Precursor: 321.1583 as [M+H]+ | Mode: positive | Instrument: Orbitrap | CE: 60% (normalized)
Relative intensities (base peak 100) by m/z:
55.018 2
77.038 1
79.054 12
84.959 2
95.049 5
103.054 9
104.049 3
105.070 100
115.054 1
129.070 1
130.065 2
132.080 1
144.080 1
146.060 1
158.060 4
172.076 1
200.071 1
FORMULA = C20H20N2O2
SMILES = Cc1ccccc1CNC(=O)CCc1conc1-c1ccccc1
NAME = N-[(2-METHYLPHENYL)METHYL]-3-(3-PHENYL-1,2-OXAZOL-4-YL)PROPANAMIDE
